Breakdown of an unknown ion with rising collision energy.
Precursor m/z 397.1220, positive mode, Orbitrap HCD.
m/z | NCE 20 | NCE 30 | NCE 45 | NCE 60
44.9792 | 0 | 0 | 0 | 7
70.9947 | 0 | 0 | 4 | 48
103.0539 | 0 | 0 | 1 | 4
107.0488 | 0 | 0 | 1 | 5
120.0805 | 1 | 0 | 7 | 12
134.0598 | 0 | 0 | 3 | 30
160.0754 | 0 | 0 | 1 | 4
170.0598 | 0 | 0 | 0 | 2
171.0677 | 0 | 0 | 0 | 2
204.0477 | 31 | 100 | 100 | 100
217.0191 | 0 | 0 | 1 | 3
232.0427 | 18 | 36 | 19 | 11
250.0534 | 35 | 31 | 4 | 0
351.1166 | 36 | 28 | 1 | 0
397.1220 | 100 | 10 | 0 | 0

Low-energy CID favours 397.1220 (C21H21N2O4S+), whereas high-energy CID favours 204.0477 (C11H10NOS+).
1. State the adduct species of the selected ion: [M+H]+
2. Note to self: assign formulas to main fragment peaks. 351.1166 C20H19N2O2S+, 232.0427 C12H10NO2S+, 204.0477 C11H10NOS+, 134.0598 C8H8NO+, 120.0805 C8H10N+
3. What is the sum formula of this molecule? C21H20N2O4S
4. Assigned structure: COc1ccccc1-c1nc(CC(=O)NC(Cc2ccccc2)C(=O)O)cs1
